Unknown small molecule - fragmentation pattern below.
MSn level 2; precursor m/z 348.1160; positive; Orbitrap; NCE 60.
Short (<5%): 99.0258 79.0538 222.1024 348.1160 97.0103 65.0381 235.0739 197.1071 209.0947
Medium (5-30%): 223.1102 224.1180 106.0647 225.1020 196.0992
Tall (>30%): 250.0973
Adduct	[M+H]+
Neutral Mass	347.1092
Precursor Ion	C20H18N3OS+
Fragments	250.0973 C15H12N3O+; 224.1180 C14H14N3+; 223.1102 C14H13N3+
Formula	C20H17N3OS
Rdbe	14
Groups	amide; benzene ring; thiophene; imidazole
Smiles	Cc1ccc2nc(-c3ccc(NC(=O)Cc4cccs4)cc3)[nH]c2c1
